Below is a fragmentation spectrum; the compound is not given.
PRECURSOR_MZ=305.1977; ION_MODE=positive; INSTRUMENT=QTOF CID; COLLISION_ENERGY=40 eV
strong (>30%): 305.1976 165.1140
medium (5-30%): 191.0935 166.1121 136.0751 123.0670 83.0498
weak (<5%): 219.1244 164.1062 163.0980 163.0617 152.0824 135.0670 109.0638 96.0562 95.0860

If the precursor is [M+H]+, then M = 305.1977 - 1.0073 = 304.1904 Da.
Neutral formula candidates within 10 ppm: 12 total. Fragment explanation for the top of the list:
C9H24N10S -0.6 ppm, 89%
C16H24N4O2 +1.6 ppm, 94%
C14H29N2O3P -3.8 ppm, 92%
Consensus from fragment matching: C16H24N4O2 (+1.6 ppm error, RDBE 7).
Formulas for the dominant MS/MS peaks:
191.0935 C9H11N4O+, loss of C7H14O
165.1140 C8H13N4+, loss of C8H12O2
136.0751 C8H10NO+, loss of C8H15N3O
123.0670 C5H7N4+, loss of C11H18O2
83.0498 C5H7O+, loss of C11H18N4O
Our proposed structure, CC(C(=O)Nc1cncnc1N1CCCC1)C1CCOCC1, matches the formula C16H24N4O2.
Exact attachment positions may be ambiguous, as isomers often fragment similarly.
